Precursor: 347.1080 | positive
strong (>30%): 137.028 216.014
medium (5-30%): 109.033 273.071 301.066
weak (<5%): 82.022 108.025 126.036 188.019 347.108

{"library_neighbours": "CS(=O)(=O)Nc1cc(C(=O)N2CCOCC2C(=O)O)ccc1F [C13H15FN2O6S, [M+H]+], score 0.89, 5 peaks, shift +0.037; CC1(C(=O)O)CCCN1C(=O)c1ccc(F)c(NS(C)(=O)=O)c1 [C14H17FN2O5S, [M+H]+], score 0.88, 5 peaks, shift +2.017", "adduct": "[M+H]+", "neutral_mass": "346.0999", "candidate_formulas": "C14H19FN2O5S (+2.5 ppm), C15H10N10O (-9.2 ppm), C13H18F4O6 (-9.3 ppm); 95 CHNOPSFCl formulas within 10 ppm", "formula": "C14H19FN2O5S", "fragments": "301.066 C12H14FN2O4S+, 273.071 C11H14FN2O3S+, 216.014 C8H7FNO3S+", "rdbe": "6", "groups": "ester, amide, aniline nitrogen, sulfonamide, benzene ring, aryl fluoride", "smiles": "CCOC(=O)CN(CC)C(=O)c1ccc(F)c(NS(C)(=O)=O)c1", "instrument": "Bruker timsTOF Pro 2", "collision_energy": "20/40/60 eV combined", "ccs": "178.0"}
